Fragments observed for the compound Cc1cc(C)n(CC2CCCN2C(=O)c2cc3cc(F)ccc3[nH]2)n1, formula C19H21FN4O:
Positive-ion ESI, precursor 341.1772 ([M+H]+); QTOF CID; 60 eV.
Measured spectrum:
84.081, 66 [C5H10N+] | 107.030, 56 | 118.065, 6 [C8H8N+] | 134.040, 68 [C8H5FN+] | 148.056, 13 | 162.035, 100 [C9H5FNO+]
Collision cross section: 184.2
